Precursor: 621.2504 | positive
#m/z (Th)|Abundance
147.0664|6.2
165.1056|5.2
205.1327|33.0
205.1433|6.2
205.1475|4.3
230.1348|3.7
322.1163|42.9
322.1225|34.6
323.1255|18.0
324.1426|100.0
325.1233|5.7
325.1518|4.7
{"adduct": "[2M+Na]+", "formula": "C13H21N3O3S", "fragments": "205.1327 C12H17N2O+, 165.1056 C6H17N2OS+", "smiles": "Cn1ccc(CN2CCCC(NS(C)(=O)=O)C2)cc1=O", "instrument": "Bruker timsTOF Pro 2", "collision_energy": "60 eV", "ccs": "236.1"}
